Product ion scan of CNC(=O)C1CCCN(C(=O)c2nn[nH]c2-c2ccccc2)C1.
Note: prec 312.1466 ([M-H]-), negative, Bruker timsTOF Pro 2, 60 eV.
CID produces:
#	mz	relative abundance	annotation
1	89.0398	41
2	110.0611	70	C6H8NO-
3	115.0427	470
4	116.0506	1000
5	117.0477	126	C7H5N2-
6	144.0565	51	C8H6N3-
CCS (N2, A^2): 176.6
